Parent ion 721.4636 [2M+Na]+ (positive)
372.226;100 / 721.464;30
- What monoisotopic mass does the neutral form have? 349.2365
- Molecular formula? C19H31N3O3
- Main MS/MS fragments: 372.226 C19H31N3NaO3+
- Instrument: Bruker timsTOF Pro 2
- Which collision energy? 20 eV
- CCS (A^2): 257.4
